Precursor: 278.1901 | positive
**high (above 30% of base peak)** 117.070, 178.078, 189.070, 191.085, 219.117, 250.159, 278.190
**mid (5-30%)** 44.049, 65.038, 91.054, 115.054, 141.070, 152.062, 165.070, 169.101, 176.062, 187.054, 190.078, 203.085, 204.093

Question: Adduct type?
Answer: [M+H]+
Question: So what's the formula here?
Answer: C20H23N
Question: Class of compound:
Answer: Anthracenes
Question: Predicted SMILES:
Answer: CNCCCC12CCC(c3ccccc31)c1ccccc12
Question: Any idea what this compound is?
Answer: maprotiline
Question: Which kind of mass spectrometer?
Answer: Orbitrap ID-X, MSn scans merged into one pseudo-MS2
Question: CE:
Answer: merged NCE 20/30/40/60
